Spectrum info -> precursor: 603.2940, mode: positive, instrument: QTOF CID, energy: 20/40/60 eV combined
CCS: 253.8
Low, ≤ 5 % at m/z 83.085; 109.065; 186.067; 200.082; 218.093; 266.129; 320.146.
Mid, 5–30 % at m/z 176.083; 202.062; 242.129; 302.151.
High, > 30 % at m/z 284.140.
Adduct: [2M+H]+
Formula: C16H19N3O3
Fragments: 302.151 C16H20N3O3+; 284.140 C16H18N3O2+; 242.129 C14H16N3O+; 202.062 C10H8N3O2+; 176.083 C9H10N3O+
Name: 2-(1-hydroxycyclopentyl)-N-[3-(2-oxo-2,3-dihydro-1H-imidazol-1-yl)phenyl]acetamide
Smiles: OC1(CC(=O)Nc2cccc(-n3cc[nH]c3=O)c2)CCCC1
